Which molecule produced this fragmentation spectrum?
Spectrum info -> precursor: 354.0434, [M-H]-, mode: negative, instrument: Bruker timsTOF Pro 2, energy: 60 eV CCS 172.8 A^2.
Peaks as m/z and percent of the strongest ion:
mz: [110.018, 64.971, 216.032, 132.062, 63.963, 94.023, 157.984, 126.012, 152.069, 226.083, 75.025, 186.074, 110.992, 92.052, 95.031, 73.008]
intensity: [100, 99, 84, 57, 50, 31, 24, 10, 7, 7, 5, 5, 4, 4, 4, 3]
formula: C13H13F4NO4S
smiles: c1cc(F)c(S(=O)(=O)N2CCCC(C(F)(F)F)C2)cc1C(=O)O
